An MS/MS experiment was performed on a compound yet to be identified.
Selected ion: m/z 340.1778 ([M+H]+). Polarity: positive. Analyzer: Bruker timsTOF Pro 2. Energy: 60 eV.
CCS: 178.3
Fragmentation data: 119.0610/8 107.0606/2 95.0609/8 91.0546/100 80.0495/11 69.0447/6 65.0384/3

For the [M+H]+ case the neutral comes to 340.1778 - 1.0073 = 339.1705 Da.
Taking C18H21N5O2 from the 32 candidates at 10 ppm (+2.9 ppm error, RDBE 11).
Interpreting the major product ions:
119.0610 C7H7N2+, loss of C11H15N3O2
95.0609 C5H7N2+, loss of C13H15N3O2
91.0546 C7H7+, loss of C11H15N5O2; benzyl/tropylium
80.0495 C5H6N+, loss of C13H16N4O2
69.0447 C3H5N2+, loss of C15H17N3O2
Observed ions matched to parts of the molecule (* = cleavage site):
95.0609 *CC(*)c1ncc[nH]1
91.0546 *Cc1ccccc1
69.0447 *c1ncc[nH]1
Hence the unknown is COC1CC(c2ncc[nH]2)N(Cc2nc(Cc3ccccc3)no2)C1, corresponding to C18H21N5O2.
